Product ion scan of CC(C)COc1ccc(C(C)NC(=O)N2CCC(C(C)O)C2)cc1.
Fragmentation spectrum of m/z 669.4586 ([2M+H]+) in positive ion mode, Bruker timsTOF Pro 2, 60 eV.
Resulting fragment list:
strong (>30%): 121.0651 142.0864 177.1284
medium (5-30%): 98.0946
weak (<5%): 93.0717 99.0814 102.0457 116.1072 122.0754 159.1143 159.1180 185.1264
